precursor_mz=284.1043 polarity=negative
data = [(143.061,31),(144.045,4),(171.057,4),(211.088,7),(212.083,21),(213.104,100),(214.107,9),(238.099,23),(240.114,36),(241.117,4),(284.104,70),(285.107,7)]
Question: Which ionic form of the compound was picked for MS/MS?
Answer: [M-H]-
Question: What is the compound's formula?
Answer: C15H15N3O3
Question: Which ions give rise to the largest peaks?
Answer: 240.114 C14H14N3O-; 238.099 C14H12N3O-; 213.104 C13H13N2O-; 212.083 C12H10N3O-; 211.088 C13H11N2O-; 171.057 C10H7N2O-; 144.045 C9H6NO-; 143.061 C9H7N2-
Question: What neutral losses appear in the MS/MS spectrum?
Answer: CO2 (carbon dioxide) to 240.114; CH2O2 (formic acid (or H2O + CO)) to 238.099
Question: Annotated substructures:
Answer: carboxylic acid; amide; benzene ring; pyrrolidine; pyrazole
Question: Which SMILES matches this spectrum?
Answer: O=C(O)C1CCCN1C(=O)c1cccc(-n2cccn2)c1
Question: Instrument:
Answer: Bruker timsTOF Pro 2
Question: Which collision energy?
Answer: 20 eV
Question: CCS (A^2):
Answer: 165.7
